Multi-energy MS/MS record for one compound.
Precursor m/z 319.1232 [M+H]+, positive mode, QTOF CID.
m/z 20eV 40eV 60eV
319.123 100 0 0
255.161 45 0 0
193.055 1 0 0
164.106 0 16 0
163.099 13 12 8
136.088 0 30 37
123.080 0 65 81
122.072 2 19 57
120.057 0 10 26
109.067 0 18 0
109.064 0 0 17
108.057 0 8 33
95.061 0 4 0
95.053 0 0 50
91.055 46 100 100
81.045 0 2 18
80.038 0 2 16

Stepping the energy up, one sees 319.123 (C15H19N4O2S+) lose its lead to 91.055 (C7H7+).
FORMULA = C15H18N4O2S
SMILES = O=S(=O)(Cc1ccccc1)N1CCN(c2cnccn2)CC1
